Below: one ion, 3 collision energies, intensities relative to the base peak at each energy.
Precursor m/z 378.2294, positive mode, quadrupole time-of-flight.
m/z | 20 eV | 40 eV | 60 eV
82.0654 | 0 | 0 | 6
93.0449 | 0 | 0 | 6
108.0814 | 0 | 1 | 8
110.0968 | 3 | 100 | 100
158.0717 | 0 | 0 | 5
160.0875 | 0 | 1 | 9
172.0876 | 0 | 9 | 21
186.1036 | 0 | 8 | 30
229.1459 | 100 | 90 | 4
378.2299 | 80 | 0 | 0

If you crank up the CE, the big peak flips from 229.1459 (C13H17N4+) to 110.0968 (C7H12N+).
Adduct: [M+H]+
Fragments: 229.1459 C13H17N4+, 186.1036 C11H12N3+, 172.0876 C10H10N3+, 110.0968 C7H12N+
Formula: C22H27N5O
Smiles: Cc1cc(C)cc(NC(=O)C(C)N2CCC(c3nnc4ccccn34)CC2)c1
Name: N-(3,5-dimethylphenyl)-2-(4-{[1,2,4]triazolo[4,3-a]pyridin-3-yl}piperidin-1-yl)propanamide
